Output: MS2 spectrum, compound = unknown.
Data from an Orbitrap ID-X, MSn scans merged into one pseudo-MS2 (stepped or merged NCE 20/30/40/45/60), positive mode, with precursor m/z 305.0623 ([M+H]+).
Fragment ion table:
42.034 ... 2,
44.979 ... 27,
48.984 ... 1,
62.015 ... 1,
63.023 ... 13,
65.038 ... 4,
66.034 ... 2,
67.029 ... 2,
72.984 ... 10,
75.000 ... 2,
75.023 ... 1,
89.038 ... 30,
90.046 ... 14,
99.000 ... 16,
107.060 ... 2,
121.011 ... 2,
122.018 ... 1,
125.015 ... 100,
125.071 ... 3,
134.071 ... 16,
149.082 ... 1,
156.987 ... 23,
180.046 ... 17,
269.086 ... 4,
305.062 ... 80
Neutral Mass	304.0549
Precursor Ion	C14H14ClN4S+
Fragments	125.015 C7H6Cl+, 89.038 C7H5+, 44.979 CHS+
Formula	C14H13ClN4S
Groups	thioether, benzene ring, pyrimidine, aryl chloride
Smiles	c1(Cl)ccccc1CSc1nnc2nc(C)cc(C)n12
